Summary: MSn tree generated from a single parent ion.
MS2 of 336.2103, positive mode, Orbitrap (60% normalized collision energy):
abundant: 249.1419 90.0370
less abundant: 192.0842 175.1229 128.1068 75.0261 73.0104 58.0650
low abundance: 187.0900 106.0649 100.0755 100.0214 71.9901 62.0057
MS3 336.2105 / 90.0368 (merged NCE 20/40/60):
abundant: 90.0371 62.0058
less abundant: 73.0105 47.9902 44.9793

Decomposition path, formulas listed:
C18H30N3OS+, minus C15H22N2O gives C3H8NS+
Which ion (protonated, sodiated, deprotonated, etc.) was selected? [M+H]+. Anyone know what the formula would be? C18H29N3OS. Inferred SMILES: CCCCc1ccc(NC(=S)NCCCN2CCOCC2)cc1. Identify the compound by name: 1-(4-butylphenyl)-3-[3-(morpholin-4-yl)propyl]thiourea.
